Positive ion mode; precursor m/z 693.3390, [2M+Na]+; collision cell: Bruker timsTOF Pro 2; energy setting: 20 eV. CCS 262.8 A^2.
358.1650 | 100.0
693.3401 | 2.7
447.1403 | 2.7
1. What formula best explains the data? C19H21N5O
